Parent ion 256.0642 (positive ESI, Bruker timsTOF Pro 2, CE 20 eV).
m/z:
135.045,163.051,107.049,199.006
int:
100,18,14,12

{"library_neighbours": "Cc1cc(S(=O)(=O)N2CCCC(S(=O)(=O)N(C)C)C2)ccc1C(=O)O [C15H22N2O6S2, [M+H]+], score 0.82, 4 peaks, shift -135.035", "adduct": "[M+H-H2O]+", "candidate_formulas": "C7H11F4N5S (+1.3 ppm), C11H15NO5S (+1.4 ppm), C6H10F3N5O4 (-3.7 ppm), C12H16FNOS2 (+6.4 ppm), C10H16N3O2PS (-9.5 ppm); 31 CHNOPSFCl formulas within 10 ppm", "formula": "C11H15NO5S", "fragments": "199.006 C8H7O4S+, 135.045 C8H7O2+, 107.049 C7H7O+", "rdbe": "5", "groups": "carboxylic acid; alcohol; sulfonamide; benzene ring", "smiles": "Cc1ccc(C(=O)O)cc1S(=O)(=O)NCC(C)O", "name": "3-[(2-hydroxypropyl)sulfamoyl]-4-methylbenzoic acid"}
